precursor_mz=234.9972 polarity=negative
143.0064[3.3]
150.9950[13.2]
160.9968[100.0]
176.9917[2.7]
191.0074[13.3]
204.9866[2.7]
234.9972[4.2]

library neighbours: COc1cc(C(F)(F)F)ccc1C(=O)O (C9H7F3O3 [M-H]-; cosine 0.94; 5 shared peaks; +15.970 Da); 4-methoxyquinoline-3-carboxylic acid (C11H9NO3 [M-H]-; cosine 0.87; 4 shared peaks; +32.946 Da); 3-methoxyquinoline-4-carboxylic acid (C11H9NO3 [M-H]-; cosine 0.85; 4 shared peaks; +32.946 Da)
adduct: [M-H]-
formula: C9H7ClF2O3
groups: carboxylic acid; methoxy; benzene ring; aryl chloride
smiles: COc1ccc(Cl)cc1C(F)(F)C(=O)O
name: 2-(5-chloro-2-methoxyphenyl)-2,2-difluoroacetic acid
instrument: Orbitrap ID-X
collision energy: NCE 15%
